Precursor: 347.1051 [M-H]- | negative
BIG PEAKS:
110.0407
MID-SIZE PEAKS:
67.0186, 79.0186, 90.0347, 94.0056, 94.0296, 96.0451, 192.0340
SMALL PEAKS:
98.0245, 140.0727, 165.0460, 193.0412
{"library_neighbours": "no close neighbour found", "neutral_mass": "348.1121", "formula": "C17H17FN2O5", "fragments": "192.0340 C9H5FN2O2-; 110.0407 C6H5FN-; 94.0296 C5H4NO-; 79.0186 C5H3O-; 67.0186 C4H3O-", "smiles": "CC(C)N(CC(=O)Nc1ccc(F)cc1)C(=O)c1ccc(C(=O)O)o1", "instrument": "Bruker timsTOF Pro 2", "collision_energy": "60 eV", "ccs": "258.9"}
